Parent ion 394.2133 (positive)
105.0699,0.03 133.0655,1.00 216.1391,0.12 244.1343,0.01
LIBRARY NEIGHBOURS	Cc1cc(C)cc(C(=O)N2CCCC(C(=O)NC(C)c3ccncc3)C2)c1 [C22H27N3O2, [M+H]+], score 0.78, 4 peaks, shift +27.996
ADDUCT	[M+H]+
CANDIDATE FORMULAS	C17H32ClF4NO2 (+0.6 ppm), C23H27N3O3 (+2.0 ppm), C14H30F3N3O6 (-6.7 ppm); 61 CHNOPSFCl formulas within 10 ppm
FORMULA	C23H27N3O3
PRECURSOR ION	C23H28N3O3+
FRAGMENTS	216.1391 C14H18NO+, 133.0655 C9H9O+, 105.0699 C8H9+
SMILES	Cc1cc(C)cc(C(=O)N2CCCCC2C(=O)NCc2cccc(C(N)=O)c2)c1
INSTRUMENT	Bruker timsTOF Pro 2
COLLISION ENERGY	40 eV
CCS	193.4
